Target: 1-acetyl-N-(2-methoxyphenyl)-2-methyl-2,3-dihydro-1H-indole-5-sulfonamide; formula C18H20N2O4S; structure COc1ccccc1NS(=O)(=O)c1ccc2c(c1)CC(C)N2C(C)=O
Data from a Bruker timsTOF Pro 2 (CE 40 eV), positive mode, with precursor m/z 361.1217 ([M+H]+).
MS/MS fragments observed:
174.092/100 | 123.069/100 | 148.076/94 | 108.045/62 | 118.066/40 | 132.081/32 | 133.089/24 | 117.058/12
CCS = 187.4
